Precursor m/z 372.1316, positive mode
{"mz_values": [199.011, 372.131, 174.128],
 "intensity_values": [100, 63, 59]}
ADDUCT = [M+H]+
FORMULA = C18H21N5S2
FRAGMENTS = 199.011 C6H7N4S2+; 174.128 C12H16N+
SMILES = CSc1nc2ncnc(NC(C)c3cccc(N4CCCC4)c3)c2s1
INSTRUMENT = Bruker timsTOF Pro 2
COLLISION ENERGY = 20 eV
CCS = 189.4
